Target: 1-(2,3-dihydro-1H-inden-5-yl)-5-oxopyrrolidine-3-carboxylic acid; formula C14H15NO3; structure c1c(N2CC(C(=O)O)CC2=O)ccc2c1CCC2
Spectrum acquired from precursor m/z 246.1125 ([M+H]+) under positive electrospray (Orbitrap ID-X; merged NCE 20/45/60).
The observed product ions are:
91.054 72
115.054 41
117.070 32
118.065 50
118.077 38
130.065 27
131.072 33
146.096 999
200.107 35
228.065 39
246.112 597
